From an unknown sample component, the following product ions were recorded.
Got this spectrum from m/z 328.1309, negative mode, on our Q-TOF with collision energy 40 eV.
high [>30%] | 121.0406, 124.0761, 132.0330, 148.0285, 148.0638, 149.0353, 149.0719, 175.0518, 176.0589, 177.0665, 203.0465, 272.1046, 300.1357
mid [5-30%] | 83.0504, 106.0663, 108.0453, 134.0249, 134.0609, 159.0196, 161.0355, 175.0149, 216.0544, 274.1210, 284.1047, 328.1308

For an [M-H]- ion, the uncharged species has mass 328.1309 + 1.0073 = 329.1382 Da.
Considering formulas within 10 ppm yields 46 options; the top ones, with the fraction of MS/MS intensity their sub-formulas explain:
C17H19N3O4 +1.9 ppm, 100%
C11H20N7O3P +5.0 ppm, 100%
C10H16FN9O3 +6.6 ppm, 100%
Candidate C17H19N3O4 preferred (+1.9 ppm, RDBE 10); candidates such as C11H20N7O3P achieve the same coverage only with more heteroatom kinds.
Going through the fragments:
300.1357 C16H18N3O3-, loss of carbon monoxide (CO)
272.1046 C14H14N3O3-, loss of C3H4O
203.0465 C10H7N2O3-, loss of C7H11NO
176.0589 C9H8N2O2-, loss of C8H10NO2
175.0518 C9H7N2O2-, loss of C8H11NO2
149.0353 C7H5N2O2-, loss of C10H13NO2
148.0638 C8H8N2O-, loss of C9H10NO3
148.0285 C7H4N2O2-, loss of C10H14NO2
121.0406 C6H5N2O-, loss of C11H13NO3
The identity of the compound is Cc1noc(C)c1CCC(=O)Nc1ccc2c(c1)NC(=O)C(C)O2, formula C17H19N3O4.
